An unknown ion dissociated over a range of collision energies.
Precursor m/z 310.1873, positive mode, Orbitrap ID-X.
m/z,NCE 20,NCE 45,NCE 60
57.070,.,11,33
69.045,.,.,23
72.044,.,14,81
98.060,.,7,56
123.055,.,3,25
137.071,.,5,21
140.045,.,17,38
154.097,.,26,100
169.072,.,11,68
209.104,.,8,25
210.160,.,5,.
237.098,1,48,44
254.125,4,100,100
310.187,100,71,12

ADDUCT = [M+H]+
FRAGMENTS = 254.125 C10H16N5O3+; 237.098 C10H13N4O3+; 209.104 C9H13N4O2+; 169.072 C6H9N4O2+; 140.045 C5H6N3O2+; 98.060 C5H8NO+; 72.044 C3H6NO+; 57.070 C4H9+
FORMULA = C14H23N5O3
SMILES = COc1nc(OC)nc(N2CCC(C(=O)NC(C)(C)C)C2)n1
